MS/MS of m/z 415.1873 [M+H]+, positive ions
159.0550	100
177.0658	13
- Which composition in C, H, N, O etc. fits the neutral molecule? C23H22N6O2
- Parent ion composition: C23H23N6O2+
- Count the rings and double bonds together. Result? 16
- Structure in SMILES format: Cc1cc(NC(=O)c2nn(C)c3ccccc23)ccc1NC(=O)c1cnc2n1CCC2
- MS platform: Orbitrap ID-X
- Energy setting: NCE 45%
